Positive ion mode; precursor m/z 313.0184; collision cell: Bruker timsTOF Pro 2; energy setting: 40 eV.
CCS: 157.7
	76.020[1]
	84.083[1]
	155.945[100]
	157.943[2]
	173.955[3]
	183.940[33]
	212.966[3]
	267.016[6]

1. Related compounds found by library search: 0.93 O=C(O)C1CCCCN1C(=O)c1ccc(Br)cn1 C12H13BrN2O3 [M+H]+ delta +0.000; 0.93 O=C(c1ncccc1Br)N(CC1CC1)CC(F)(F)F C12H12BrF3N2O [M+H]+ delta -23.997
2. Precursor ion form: [M+H]+
3. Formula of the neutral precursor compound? C12H13BrN2O3
4. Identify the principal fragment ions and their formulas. 267.016 C11H12BrN2O+; 183.940 C6H3BrNO+; 155.945 C5H3BrN+
5. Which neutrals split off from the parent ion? CH2O2 (formic acid (or H2O + CO)) to 267.016
6. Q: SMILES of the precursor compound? O=C(O)C1CCN(C(=O)c2ccc(Br)cn2)CC1
